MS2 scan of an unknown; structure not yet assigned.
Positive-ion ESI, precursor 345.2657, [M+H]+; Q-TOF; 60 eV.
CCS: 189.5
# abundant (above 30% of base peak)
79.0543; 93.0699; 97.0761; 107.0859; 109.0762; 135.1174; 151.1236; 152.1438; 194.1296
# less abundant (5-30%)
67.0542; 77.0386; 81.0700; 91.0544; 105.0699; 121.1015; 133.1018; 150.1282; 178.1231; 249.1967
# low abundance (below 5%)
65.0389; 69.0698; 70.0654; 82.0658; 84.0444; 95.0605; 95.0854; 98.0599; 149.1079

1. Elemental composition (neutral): C20H32N4O
2. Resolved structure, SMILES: Cc1cc(C)n(CC(C)CNC(=O)N2CC3CC4CC(C3)CC2C4)n1
